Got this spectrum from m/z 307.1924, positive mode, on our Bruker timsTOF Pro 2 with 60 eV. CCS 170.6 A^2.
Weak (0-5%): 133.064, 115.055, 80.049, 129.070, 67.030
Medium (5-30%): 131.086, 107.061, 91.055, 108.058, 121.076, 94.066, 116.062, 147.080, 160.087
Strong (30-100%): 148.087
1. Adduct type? [M+H]+
2. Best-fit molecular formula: C19H22N4
3. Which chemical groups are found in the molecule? secondary amine; benzene ring; imidazole; pyrimidine
4. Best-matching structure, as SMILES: Cc1cc(C)n2c(CNC3CCc4c(C)cccc43)cnc2n1
